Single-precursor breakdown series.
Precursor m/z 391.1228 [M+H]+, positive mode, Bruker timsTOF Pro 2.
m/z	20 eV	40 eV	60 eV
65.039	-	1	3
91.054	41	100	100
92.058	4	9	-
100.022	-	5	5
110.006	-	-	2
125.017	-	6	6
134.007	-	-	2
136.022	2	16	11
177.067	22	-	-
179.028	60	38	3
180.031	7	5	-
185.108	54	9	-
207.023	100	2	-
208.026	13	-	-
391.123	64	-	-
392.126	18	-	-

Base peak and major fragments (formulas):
185.108 C12H13N2+; 179.028 C8H7N2OS+; 91.054 C7H7+
Write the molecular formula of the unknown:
C21H18N4O2S
SMILES:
O=C(CCc1nc(-c2ccsc2)no1)N(Cc1ccccc1)c1ccccn1
